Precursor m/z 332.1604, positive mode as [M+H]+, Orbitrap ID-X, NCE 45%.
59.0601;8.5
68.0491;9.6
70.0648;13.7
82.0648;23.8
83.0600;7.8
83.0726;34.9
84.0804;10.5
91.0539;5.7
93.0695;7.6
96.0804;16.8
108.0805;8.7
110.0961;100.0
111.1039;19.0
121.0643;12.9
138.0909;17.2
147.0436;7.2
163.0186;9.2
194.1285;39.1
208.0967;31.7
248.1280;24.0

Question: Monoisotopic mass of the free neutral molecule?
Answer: 331.1532
Question: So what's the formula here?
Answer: C17H21N3O4
Question: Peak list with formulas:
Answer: 248.1280 C14H18NO3+; 208.0967 C11H14NO3+; 194.1285 C10H16N3O+; 138.0909 C8H12NO+; 111.1039 C7H13N+; 110.0961 C7H12N+; 83.0726 C5H9N+; 82.0648 C5H8N+
Question: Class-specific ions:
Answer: 84.0804 = tetrahydropyridinium (piperidine type)
Question: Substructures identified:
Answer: carboxylic acid, tertiary amine, benzene ring, piperidine
Question: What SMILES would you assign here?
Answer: O(CCN1CCCC(c2nc(C)no2)C1)c1cccc(C(=O)O)c1
